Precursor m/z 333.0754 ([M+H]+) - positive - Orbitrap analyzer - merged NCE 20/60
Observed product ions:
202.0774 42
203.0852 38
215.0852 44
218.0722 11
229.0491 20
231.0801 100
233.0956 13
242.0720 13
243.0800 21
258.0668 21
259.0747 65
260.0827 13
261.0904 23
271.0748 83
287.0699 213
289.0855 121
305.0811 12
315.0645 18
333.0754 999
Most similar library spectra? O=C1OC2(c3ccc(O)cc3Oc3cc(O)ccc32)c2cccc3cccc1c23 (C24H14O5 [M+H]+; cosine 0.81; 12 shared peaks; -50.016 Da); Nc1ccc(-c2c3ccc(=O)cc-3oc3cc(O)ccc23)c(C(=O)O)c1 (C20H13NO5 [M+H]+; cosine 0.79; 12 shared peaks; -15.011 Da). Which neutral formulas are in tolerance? C20H12O5 (-1.1 ppm), C11H14FN4O5P (-1.4 ppm), C13H15ClF2N4S (+2.2 ppm), C13H18ClN2O4P (-3.5 ppm), C9H14F6O6 (-4.0 ppm); 50 CHNOPSFCl formulas within 5 ppm. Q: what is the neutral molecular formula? C20H12O5. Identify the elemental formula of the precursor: C20H13O5+. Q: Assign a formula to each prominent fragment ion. 289.0855 C19H13O3+; 287.0699 C19H11O3+; 271.0748 C19H11O2+; 259.0747 C18H11O2+. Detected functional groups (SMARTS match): lactone, phenol, benzene ring. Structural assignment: O1c2cc(O)ccc2C2(OC(=O)c3ccccc32)c2ccc(O)cc21. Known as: fluorescein.
